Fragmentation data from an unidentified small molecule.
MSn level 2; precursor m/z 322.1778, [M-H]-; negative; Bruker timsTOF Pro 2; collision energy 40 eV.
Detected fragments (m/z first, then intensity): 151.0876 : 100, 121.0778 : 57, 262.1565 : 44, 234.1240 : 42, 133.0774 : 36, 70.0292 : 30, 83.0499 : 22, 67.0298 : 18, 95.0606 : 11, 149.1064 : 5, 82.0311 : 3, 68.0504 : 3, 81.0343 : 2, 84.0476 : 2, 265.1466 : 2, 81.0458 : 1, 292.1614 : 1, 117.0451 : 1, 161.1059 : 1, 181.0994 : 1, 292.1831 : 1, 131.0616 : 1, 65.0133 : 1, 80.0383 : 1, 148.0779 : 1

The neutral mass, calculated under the [M-H]- assumption, is 322.1778 + 1.0073 = 323.1851 Da.
Accurate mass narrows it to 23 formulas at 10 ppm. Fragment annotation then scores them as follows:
C9H25N9O2S -0.4 ppm, 89%
C16H25N3O4 +1.8 ppm, 99%
C14H30NO5P -3.4 ppm, 91%
C14H22FN7O -5.9 ppm, 99%
Tied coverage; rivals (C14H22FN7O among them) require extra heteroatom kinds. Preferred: C16H25N3O4, +1.8 ppm, RDBE 6.
Diagnostic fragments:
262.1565 C14H20N3O2-, loss of C2H4O2
234.1240 C12H16N3O2-, loss of C4H8O2
151.0876 C8H11N2O-, loss of C8H13NO3
133.0774 C8H9N2-, loss of C8H15NO4
121.0778 C7H9N2-, loss of C9H15NO4
83.0499 C5H7O-, loss of C11H17N3O3
70.0292 C3H4NO-, loss of C13H20N2O3
The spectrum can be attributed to N-{[(2R,3S)-2-(1-ethyl-1H-pyrazol-5-yl)oxan-3-yl]methyl}-3-(hydroxymethyl)oxetane-3-carboxamide, C16H25N3O4, CCn1nccc1C1OCCCC1CNC(=O)C1(CO)COC1.
Isomers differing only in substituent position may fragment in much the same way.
